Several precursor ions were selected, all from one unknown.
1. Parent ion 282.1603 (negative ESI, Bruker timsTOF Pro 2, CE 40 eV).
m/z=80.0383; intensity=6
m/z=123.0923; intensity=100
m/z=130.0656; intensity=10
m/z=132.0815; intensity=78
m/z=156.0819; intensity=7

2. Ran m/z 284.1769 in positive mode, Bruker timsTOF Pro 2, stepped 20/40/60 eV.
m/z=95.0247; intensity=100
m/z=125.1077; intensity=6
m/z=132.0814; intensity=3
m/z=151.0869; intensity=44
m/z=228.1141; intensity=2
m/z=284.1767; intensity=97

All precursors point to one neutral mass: 283.1676 from 282.1603 as [M-H]-, 283.1696 from 284.1769 as [M+H]+.
formula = C17H21N3O
fragments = from the [M+H]+ precursor, 151.0869 C8H11N2O+, 125.1077 C7H13N2+, 95.0247 C4H3N2O+
name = N-(2,3-dihydro-1H-inden-5-yl)-1-(2-methylpropyl)-1H-pyrazole-4-carboxamide
smiles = CC(C)Cn1cc(C(=O)Nc2ccc3c(c2)CCC3)cn1
